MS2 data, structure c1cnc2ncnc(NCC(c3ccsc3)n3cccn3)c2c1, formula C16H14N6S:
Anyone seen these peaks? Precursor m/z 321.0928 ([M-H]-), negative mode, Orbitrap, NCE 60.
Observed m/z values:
<ms2>
<p mz="56.9802" h="2"/>
<p mz="67.0300" h="100" assignment="C3H3N2-"/>
<p mz="82.9960" h="54" assignment="C4H3S-"/>
<p mz="118.0412" h="22"/>
<p mz="145.0522" h="46" assignment="C7H5N4-"/>
<p mz="169.0521" h="3" assignment="C9H5N4-"/>
<p mz="253.0560" h="3" assignment="C13H9N4S-"/>
</ms2>
